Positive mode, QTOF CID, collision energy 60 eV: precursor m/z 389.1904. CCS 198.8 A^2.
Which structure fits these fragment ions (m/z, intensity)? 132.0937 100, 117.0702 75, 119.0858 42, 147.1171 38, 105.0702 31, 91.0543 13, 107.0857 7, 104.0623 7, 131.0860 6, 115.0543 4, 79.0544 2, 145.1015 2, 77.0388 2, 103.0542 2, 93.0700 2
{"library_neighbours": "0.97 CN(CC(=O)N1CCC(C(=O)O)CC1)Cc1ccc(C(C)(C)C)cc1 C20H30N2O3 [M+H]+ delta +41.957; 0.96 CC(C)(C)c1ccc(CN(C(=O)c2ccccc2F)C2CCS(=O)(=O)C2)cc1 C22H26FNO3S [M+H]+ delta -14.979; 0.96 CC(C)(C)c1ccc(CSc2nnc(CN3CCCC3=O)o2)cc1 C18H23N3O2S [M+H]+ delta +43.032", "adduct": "[M+H]+", "formula": "C21H28N2O3S", "precursor_ion": "C21H29N2O3S+", "fragments": "147.1171 C11H15+, 132.0937 C10H12+, 131.0860 C10H11+, 119.0858 C9H11+, 117.0702 C9H9+, 105.0702 C8H9+, 104.0623 C8H8+, 91.0543 C7H7+", "diagnostic_ions": "91.0543 = benzyl/tropylium", "groups": "amide, sulfone, secondary amine, benzene ring", "smiles": "c1cc(CNCC(=O)Nc2cc(S(C)(=O)=O)ccc2C)ccc1C(C)(C)C", "name": "2-{[(4-tert-butylphenyl)methyl]amino}-N-(5-methanesulfonyl-2-methylphenyl)acetamide"}
